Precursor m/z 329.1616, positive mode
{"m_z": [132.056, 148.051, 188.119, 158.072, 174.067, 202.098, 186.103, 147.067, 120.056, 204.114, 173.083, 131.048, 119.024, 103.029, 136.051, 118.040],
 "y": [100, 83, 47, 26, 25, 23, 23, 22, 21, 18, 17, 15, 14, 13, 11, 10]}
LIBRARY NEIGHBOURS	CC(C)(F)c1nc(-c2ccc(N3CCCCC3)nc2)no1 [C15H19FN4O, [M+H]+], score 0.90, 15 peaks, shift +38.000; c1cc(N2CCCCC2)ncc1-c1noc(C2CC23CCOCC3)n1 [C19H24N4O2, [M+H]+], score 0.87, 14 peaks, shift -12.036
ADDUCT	[M+H]+
CANDIDATE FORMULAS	C17H20N4O3 (+2.4 ppm), C13H25FO8 (+3.0 ppm), C15H22F2N4S (+3.0 ppm), C16H24O7 (+6.5 ppm), C11H25ClN4O5 (+9.1 ppm); 44 CHNOPSFCl formulas within 10 ppm
FORMULA	C17H20N4O3
FRAGMENTS	158.072 C9H8N3+, 148.051 C7H6N3O+, 132.056 C7H6N3+
SMILES	COC(=O)C1CC1c1nc(-c2ccc(N3CCCCC3)nc2)no1
INSTRUMENT	Bruker timsTOF Pro 2
COLLISION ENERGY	60 eV
CCS	185.0
